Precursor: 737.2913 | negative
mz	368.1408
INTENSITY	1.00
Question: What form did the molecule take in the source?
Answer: [2M-H]-
Question: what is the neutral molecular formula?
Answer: C20H20FN3O3
Question: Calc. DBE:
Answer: 12
Question: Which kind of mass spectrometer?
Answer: Bruker timsTOF Pro 2
Question: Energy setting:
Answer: stepped 20/40/60 eV
Question: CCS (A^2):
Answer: 272.5
